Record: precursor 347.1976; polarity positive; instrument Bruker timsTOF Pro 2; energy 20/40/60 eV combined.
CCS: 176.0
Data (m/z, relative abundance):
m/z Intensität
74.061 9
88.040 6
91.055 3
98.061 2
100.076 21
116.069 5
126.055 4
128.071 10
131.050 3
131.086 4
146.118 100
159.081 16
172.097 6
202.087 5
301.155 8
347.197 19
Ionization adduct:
[M+H]+
Give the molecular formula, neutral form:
C19H26N2O4
Please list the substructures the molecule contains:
urea; benzene ring; morpholine; furan
What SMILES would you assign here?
CCOCC1CN(C(=O)NCCc2c(C)oc3ccccc23)CCO1
